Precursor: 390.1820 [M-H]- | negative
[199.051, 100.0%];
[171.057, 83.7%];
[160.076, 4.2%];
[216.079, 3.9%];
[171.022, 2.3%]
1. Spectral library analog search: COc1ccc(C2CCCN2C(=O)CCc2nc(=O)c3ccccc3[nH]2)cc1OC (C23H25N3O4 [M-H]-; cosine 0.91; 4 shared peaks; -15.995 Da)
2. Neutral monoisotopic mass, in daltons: 391.1896
3. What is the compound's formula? C23H25N3O3
4. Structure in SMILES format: CCOc1ccc(C2CCCN2C(=O)CCc2nc3ccccc3c(=O)[nH]2)cc1
5. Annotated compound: 2-{3-[2-(4-ethoxyphenyl)pyrrolidin-1-yl]-3-oxopropyl}-3,4-dihydroquinazolin-4-one
6. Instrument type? Bruker timsTOF Pro 2
7. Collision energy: 40 eV
8. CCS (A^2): 274.9
